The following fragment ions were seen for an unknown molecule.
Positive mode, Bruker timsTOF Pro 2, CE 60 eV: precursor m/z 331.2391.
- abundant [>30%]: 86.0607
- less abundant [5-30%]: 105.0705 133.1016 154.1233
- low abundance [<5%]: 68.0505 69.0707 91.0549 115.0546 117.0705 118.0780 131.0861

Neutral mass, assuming [M+H]+: 331.2391 - 1.0073 = 330.2318 Da.
Mass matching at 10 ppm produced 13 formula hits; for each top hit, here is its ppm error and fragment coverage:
C17H31FN2O3 -0.1 ppm, 81%
C20H30N2O2 +3.3 ppm, 100%
C17H34N2O2S -6.9 ppm, 81%
C13H27FN8O +8.0 ppm, 96%
Fragment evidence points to C20H30N2O2; deviation +3.3 ppm, 7 rings plus double bonds.
The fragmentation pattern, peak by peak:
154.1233 C9H16NO+, loss of C11H15NO
133.1016 C10H13+, loss of C10H18N2O2
105.0705 C8H9+, loss of C12H22N2O2
86.0607 C4H8NO+, loss of C16H23NO
69.0707 C5H9+, loss of C15H22N2O2
So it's Cc1cc(C)cc(CCNC(=O)C2COCCN2C2CCCC2)c1, which fits C20H30N2O2.
